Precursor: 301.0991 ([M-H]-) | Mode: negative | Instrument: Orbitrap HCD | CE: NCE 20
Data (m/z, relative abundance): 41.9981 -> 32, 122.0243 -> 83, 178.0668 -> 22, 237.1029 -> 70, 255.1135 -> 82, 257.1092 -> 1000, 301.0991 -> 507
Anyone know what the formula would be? C16H15FN2O3
Diagnostic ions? 41.9981 = cyanate
Candidate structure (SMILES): O=C(NCCCc1cccc(F)c1)c1ccnc(C(=O)O)c1
